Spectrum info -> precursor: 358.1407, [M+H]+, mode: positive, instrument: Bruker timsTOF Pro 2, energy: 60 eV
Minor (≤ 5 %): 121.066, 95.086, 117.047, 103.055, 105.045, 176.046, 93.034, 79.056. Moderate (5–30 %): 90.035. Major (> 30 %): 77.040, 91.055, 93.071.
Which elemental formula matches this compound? C18H19N3O5
Can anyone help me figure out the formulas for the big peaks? 121.066 C8H9O+; 93.071 C7H9+; 91.055 C7H7+; 90.035 C6H4N+; 77.040 C6H5+
Compound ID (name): methyl 2-{[3-(5-oxo-4,5-dihydro-1,2,4-oxadiazol-3-yl)phenyl]carbamoyl}spiro[3.3]heptane-2-carboxylate
Report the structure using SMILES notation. COC(=O)C1(C(=O)Nc2cccc(-c3noc(=O)[nH]3)c2)CC2(CCC2)C1
